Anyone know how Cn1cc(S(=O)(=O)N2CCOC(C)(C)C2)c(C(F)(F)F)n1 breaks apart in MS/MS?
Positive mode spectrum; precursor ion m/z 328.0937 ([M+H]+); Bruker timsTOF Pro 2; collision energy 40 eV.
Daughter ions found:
moz=84.081 I=1.00 id=C5H10N+, moz=212.994 I=0.39 id=C5H4F3N2O2S+, moz=115.099 I=0.19 id=C6H13NO+, moz=190.009 I=0.06, moz=146.029 I=0.05,
moz=170.002 I=0.04 id=C5H4N3O2S+, moz=149.032 I=0.03 id=C5H4F3N2+, moz=216.024 I=0.03 id=C7H7FN3O2S+
